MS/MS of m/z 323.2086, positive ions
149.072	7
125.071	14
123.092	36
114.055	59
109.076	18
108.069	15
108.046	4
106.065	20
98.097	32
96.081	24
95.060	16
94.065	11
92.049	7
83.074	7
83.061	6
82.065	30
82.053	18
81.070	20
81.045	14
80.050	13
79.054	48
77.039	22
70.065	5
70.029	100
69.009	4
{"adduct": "[M+H]+", "candidate_formulas": "C9H26N10OS (+0.5 ppm), C16H26N4O3 (+2.6 ppm), C10H27N8O2P (+5.8 ppm); 17 CHNOPSFCl formulas within 10 ppm", "formula": "C16H26N4O3", "fragments": "123.092 C7H11N2+, 114.055 C5H8NO2+, 98.097 C6H12N+, 96.081 C6H10N+, 82.065 C5H8N+, 79.054 C6H7+, 77.039 C6H5+, 70.029 C3H4NO+", "smiles": "CC(C)c1nc(C2CCCCCN2C(=O)N2CCOCC2)no1", "instrument": "Bruker timsTOF Pro 2", "collision_energy": "60 eV", "ccs": "176.1"}
